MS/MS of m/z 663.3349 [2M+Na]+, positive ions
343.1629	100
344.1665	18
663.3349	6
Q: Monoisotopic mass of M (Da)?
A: 320.1736
Q: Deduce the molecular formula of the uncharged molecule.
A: C17H24N2O4
Q: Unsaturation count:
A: 7
Q: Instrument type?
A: Bruker timsTOF Pro 2
Q: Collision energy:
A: 20 eV
Q: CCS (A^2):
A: 261.5
